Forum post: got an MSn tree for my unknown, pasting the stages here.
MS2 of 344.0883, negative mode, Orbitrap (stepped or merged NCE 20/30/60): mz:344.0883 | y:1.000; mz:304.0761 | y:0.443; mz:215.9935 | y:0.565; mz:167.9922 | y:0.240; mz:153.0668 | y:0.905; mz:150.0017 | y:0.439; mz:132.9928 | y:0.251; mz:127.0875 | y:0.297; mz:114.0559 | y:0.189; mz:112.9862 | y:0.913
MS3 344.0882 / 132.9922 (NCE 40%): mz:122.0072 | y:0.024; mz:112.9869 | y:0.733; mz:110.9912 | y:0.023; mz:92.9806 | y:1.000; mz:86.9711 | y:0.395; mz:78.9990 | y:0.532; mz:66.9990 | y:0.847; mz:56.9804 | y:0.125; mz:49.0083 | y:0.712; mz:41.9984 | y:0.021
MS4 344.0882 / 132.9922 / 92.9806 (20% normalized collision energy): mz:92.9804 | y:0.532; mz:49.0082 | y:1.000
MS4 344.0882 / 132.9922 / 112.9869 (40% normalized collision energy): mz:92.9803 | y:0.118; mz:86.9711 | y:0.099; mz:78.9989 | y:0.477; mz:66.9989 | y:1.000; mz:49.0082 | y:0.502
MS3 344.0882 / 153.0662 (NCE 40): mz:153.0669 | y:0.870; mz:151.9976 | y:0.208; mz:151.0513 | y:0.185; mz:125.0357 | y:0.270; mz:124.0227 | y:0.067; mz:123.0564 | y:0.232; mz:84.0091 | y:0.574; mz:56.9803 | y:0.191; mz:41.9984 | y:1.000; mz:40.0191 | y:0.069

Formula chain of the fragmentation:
C14H16F2N3O3S-, minus C9H13N3O3 gives C5H3F2S-, minus F2H2 gives C5HS-
C14H16F2N3O3S-, minus C9H13N3O3 gives C5H3F2S-, minus FH gives C5H2FS-
C14H16F2N3O3S-, minus C7H7F2NOS gives C7H9N2O2-
1. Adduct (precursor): [M-H]-
2. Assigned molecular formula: C14H17F2N3O3S
3. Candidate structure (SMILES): CNC(=O)C1CCCN1C(=O)CNC(=O)c1ccsc1C(F)F
